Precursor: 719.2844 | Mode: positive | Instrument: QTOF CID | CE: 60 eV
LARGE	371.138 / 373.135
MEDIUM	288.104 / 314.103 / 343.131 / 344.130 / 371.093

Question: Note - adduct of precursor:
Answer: [2M+Na]+
Question: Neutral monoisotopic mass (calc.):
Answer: 348.1465
Question: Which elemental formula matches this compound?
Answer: C16H21ClN6O
Question: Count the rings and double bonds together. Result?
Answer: 9
Question: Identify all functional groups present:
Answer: urea, benzene ring, piperidine, aryl chloride
Question: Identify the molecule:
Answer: 4-(4-chlorophenyl)-4-methyl-N-[(2-methyl-2H-1,2,3,4-tetrazol-5-yl)methyl]piperidine-1-carboxamide
Question: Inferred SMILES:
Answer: Cn1nnc(CNC(=O)N2CCC(C)(c3ccc(Cl)cc3)CC2)n1
